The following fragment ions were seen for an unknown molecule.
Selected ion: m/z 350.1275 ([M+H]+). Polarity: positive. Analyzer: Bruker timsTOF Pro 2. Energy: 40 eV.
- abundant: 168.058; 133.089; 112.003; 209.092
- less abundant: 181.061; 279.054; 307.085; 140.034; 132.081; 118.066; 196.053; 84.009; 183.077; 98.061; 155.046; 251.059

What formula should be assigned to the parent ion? C17H21ClN3O3+. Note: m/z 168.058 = C9H11ClN+. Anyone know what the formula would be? C17H20ClN3O3. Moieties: amide, aniline nitrogen, benzene ring, piperazine, aryl chloride. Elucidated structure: CCOc1cc(C(=O)N2CCN(c3cccc(Cl)c3C)CC2)on1.
